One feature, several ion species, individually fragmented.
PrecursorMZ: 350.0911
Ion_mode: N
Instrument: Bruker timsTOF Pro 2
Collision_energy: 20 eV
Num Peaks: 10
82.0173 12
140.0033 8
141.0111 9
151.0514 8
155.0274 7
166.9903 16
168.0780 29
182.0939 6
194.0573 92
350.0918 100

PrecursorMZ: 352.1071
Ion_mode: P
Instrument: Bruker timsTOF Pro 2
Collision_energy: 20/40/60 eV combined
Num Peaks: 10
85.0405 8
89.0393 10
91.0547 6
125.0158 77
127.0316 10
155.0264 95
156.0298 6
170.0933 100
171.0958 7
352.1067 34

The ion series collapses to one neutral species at 351.0984 from 350.0911 as [M-H]-, 351.0998 from 352.1071 as [M+H]+.
Formula	C16H18ClN3O4
Fragments	from the [M-H]- precursor, 194.0573 C8H8N3O3-; 168.0780 C7H10N3O2-; 166.9903 C8H4ClO2-; 151.0514 C7H7N2O2-; 141.0111 C7H6ClO-
Smiles	[nH]1cc(OC2COCC2NC(=O)Cc2c(Cl)cccc2OC)cn1
